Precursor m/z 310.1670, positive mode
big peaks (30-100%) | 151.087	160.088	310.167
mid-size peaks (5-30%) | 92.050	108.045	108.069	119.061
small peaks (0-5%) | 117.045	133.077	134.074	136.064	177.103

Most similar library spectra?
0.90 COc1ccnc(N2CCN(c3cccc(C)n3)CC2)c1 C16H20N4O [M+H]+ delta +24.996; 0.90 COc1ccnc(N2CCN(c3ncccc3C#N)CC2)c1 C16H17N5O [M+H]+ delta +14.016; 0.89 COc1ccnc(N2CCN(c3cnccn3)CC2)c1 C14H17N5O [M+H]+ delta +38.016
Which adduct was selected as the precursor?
[M+H]+
Possible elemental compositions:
C17H19N5O (+2.5 ppm), C16H24ClN3O (-3.4 ppm), C13H27NO5S (-4.1 ppm); 21 CHNOPSFCl formulas within 10 ppm
MolecularFormula:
C17H19N5O
MS2 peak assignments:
177.103 C10H13N2O+; 160.088 C9H10N3+; 151.087 C8H11N2O+; 133.077 C8H9N2+; 119.061 C7H7N2+; 108.069 C6H8N2+; 108.045 C6H6NO+; 92.050 C6H6N+
Suggested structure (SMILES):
COc1ccnc(N2CCN(c3nc(C)ccc3C#N)CC2)c1
Which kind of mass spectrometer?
Bruker timsTOF Pro 2
CE:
20/40/60 eV combined
CCS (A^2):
174.0
